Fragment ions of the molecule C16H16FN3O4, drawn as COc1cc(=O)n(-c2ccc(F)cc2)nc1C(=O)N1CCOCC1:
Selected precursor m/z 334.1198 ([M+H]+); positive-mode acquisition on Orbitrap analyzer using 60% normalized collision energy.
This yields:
Major (above 30% of base peak): 70.0284,123.0349. Moderate (5-30%): 42.0337,113.0393,114.0545. Minor (below 5%): 45.0333.
